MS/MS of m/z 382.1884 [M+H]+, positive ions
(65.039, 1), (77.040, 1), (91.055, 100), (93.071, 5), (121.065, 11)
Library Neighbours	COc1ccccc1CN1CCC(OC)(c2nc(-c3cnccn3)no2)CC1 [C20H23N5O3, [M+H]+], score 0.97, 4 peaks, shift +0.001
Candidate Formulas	C13H29ClN7O2P (+0.6 ppm), C20H23N5O3 (+2.7 ppm), C12H24F5N5O3 (+3.1 ppm), C17H29F2NO4S (+6.8 ppm); 58 CHNOPSFCl formulas within 10 ppm
Formula	C20H23N5O3
Fragments	121.065 C8H9O+, 93.071 C7H9+, 91.055 C7H7+
Groups	amide, methoxy, benzene ring, pyridine
Smiles	COc1ccccc1CN(CC1CCCO1)C(=O)c1ccnc2c1nnn2C
Instrument	Bruker timsTOF Pro 2
Collision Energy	60 eV
Ccs	185.3
